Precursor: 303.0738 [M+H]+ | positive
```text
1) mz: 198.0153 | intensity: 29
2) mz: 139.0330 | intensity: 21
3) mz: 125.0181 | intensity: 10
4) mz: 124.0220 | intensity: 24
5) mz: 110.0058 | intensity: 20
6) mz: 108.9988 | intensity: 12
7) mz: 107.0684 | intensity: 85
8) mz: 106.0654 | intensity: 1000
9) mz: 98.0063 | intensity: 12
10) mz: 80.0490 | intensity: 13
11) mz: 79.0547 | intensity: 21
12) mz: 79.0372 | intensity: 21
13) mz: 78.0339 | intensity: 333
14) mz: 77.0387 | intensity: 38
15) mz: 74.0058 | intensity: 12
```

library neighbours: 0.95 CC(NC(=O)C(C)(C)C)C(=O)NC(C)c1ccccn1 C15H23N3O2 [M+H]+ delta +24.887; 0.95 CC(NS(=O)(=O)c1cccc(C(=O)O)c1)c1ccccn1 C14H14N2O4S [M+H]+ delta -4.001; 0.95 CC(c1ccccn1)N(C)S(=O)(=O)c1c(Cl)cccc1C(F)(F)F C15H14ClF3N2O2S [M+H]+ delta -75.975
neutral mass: 302.0660
formula: C14H14N4S2
fragments: 106.0654 C7H8N+; 78.0339 C5H4N+; 77.0387 C6H5+
rdbe: 10
smiles: Cn1c(SCCc2ccccn2)nnc1-c1cccs1
instrument: Bruker timsTOF Pro 2
collision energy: 60 eV
ccs: 167.8
